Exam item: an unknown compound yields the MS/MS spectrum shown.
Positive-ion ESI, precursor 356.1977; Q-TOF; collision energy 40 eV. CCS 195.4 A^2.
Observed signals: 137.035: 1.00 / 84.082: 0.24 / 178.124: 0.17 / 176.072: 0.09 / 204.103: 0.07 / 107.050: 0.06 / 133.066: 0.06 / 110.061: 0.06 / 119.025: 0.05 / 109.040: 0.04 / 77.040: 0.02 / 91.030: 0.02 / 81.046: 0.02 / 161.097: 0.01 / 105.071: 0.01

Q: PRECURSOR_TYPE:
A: [M+H]+
Q: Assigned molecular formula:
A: C20H25N3O3
Q: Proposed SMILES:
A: C1CN(C(=O)Nc2cccnc2OC(C)C)CCC1Oc1ccccc1
